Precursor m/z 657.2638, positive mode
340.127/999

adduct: [2M+Na]+
formula: C16H19N3O4
fragments: 340.127 C16H19N3NaO4+
instrument: Bruker timsTOF Pro 2
collision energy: stepped 20/40/60 eV
ccs: 250.6
